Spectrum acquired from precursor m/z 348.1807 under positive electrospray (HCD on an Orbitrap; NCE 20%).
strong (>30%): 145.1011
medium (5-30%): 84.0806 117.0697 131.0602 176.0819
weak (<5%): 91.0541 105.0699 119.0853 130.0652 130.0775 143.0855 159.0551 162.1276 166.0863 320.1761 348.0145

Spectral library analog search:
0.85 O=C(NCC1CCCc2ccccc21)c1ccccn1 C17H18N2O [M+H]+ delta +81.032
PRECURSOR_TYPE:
[M+H]+
What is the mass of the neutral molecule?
347.1746
What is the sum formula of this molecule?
C20H21N5O
Note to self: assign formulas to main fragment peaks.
145.1011 C11H13+; 117.0697 C9H9+; 84.0806 C5H10N+
Which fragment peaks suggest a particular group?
91.0541 = benzyl/tropylium
Report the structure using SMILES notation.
CC1(c2ccccc2)CC(NC(=O)Cc2ccc(-n3cnnn3)cc2)C1
